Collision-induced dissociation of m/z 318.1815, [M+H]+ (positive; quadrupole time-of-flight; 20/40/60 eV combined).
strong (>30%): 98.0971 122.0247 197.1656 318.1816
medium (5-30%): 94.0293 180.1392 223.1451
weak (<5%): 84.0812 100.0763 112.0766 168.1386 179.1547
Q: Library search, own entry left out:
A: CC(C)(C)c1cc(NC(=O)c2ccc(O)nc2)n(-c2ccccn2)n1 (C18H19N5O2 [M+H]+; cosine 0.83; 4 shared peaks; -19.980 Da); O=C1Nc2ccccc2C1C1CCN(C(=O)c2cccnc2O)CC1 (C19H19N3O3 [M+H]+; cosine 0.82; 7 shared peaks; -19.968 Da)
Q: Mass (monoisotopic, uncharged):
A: 317.1739
Q: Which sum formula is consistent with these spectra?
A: C17H23N3O3
Q: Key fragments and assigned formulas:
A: 223.1451 C12H19N2O2+, 197.1656 C11H21N2O+, 122.0247 C6H4NO2+, 98.0971 C6H12N+, 94.0293 C5H4NO+
Q: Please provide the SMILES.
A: C(=O)(c1ccc(O)nc1)N1CCC(CN2CCCCC2=O)CC1
Q: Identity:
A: 1-{[1-(6-hydroxypyridine-3-carbonyl)piperidin-4-yl]methyl}piperidin-2-one
